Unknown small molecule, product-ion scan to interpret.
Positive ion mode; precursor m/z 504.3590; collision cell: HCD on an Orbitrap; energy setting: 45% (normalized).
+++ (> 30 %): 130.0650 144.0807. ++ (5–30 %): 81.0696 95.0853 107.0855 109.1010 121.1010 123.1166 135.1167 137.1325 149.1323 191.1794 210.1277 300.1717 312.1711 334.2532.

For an [M+H]+ ion, the uncharged species has mass 504.3590 - 1.0073 = 503.3517 Da.
Of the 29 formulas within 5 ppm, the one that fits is C32H45N3O2 (+1.1 ppm, RDBE 12).
Candidate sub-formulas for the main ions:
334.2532 C24H32N+, loss of C8H14N2O2
312.1711 C18H22N3O2+, loss of C14H24
144.0807 C10H10N+, loss of C22H36N2O2
130.0650 C9H8N+, loss of C23H38N2O2
109.1010 C8H13+, loss of C24H33N3O2
95.0853 C7H11+, loss of C25H35N3O2
81.0696 C6H9+, loss of C26H37N3O2
Which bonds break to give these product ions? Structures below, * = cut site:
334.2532 *CC12CC3C4(C)CCCC(C)(C)C4CCC3(C)N(c3ccccc31)C2*
312.1711 *CC12CC3C(=O)NC(CC(C)C)C(=O)N3C1N(*)c1ccccc12
81.0696 *CCCC(*)(C)C
Compound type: Organoheterocyclic compounds > Indoles and derivatives > Pyrroloindoles
These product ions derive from CC(C)CC1NC(=O)C2CC34CC5C6(C)CCCC(C)(C)C6CCC5(C)N(c5ccccc53)C4N2C1=O, molecular formula C32H45N3O2.
